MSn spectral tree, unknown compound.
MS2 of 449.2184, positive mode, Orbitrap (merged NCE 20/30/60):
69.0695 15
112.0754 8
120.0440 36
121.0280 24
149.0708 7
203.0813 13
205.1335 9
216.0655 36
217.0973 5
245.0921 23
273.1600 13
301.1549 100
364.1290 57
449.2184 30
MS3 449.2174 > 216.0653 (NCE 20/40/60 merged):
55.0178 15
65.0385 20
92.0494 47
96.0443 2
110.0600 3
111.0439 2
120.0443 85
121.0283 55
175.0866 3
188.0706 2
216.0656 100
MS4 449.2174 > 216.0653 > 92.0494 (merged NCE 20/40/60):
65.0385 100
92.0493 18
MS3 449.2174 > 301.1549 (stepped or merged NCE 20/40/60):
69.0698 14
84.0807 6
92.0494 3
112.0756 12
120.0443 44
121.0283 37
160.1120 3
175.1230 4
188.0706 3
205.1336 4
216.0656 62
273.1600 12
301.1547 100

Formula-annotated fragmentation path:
C25H29N4O4+ -(C13H19N3O)-> C12H10NO3+ -(C6H4O3)-> C6H6N+
Q: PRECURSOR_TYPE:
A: [M+H]+
Q: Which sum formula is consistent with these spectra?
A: C25H28N4O4
Q: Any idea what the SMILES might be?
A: COc1ccccc1-c1noc(CCCC(=O)Nc2ccc(C(=O)N3CCCCC3)cc2)n1
Q: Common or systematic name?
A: 4-[3-(2-methoxyphenyl)-1,2,4-oxadiazol-5-yl]-N-[4-(piperidin-1-ylcarbonyl)phenyl]butanamide
